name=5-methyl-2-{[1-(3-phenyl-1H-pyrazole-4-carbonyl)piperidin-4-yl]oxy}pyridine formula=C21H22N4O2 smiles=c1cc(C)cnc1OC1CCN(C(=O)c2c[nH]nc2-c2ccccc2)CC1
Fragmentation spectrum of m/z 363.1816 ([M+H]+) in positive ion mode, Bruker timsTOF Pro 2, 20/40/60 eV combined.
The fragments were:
High (> 30 %): [171.0558 [C10H7N2O+]]
Mid (5–30 %): [110.0603 [C6H8NO+],144.0446 [C9H6NO+],254.1294 [C15H16N3O+]]
Low (≤ 5 %): [84.0809 [C5H10N+],92.0496 [C6H6N+],116.0497 [C8H6N+],212.0822 [C12H10N3O+],363.1813 [C21H23N4O2+]]
Collision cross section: 182.5
